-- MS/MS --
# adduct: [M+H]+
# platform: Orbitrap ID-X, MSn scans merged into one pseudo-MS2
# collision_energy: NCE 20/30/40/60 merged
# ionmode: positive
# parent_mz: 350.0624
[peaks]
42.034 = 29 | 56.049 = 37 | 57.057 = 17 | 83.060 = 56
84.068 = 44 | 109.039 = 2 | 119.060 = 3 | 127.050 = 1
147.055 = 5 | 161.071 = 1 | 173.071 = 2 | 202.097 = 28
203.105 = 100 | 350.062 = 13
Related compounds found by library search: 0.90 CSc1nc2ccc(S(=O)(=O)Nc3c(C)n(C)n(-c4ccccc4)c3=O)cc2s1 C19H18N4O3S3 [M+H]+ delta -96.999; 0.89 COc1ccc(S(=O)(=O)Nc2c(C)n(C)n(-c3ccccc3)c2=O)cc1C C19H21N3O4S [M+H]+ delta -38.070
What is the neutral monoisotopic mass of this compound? 349.0555
Elemental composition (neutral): C15H15N3O3S2
Hydrogen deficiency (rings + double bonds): 10
Functional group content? sulfonamide; benzene ring; thiophene; pyrazole
Proposed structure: Cc1c(NS(=O)(=O)c2cccs2)c(=O)n(-c2ccccc2)n1C
